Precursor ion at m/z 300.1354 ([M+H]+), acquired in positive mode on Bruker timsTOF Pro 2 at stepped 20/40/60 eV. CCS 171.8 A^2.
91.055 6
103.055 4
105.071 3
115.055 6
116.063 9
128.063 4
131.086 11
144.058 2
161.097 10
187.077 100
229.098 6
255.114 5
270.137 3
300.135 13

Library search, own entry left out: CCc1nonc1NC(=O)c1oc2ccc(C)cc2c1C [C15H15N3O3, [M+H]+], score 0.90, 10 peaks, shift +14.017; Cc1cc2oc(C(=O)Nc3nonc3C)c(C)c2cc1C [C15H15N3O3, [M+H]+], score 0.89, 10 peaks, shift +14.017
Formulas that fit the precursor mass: C16H17N3O3 (+3.8 ppm), C11H18ClN7O (+6.6 ppm), C21H17NO (-9.7 ppm); 31 CHNOPSFCl formulas within 10 ppm
From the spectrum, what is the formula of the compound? C16H17N3O3
Assigned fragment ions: 187.077 C12H11O2+; 161.097 C11H13O+; 131.086 C10H11+; 128.063 C10H8+; 116.063 C9H8+; 115.055 C9H7+; 103.055 C8H7+; 91.055 C7H7+
Can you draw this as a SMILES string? CCc1ccc2oc(C(=O)Nc3nonc3CC)c(C)c2c1
